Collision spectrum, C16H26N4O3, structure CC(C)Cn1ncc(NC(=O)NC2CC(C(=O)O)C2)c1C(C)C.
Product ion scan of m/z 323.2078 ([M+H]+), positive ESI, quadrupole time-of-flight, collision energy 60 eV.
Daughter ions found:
110.0353	999
152.0823	230 = C7H10N3O+
84.0562	106
82.0405	71
109.0766	71 = C6H9N2+
Collision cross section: 184.8
